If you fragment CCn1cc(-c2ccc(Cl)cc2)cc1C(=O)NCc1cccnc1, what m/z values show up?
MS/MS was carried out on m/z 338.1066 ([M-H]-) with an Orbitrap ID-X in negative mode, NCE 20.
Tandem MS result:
103.030 : 8.2; 133.040 : 8.1 C7H5N2O-; 176.027 : 17.1 C10H7ClN-; 310.075 : 46.5 C17H13ClN3O-; 338.106 : 100.0 C19H17ClN3O-
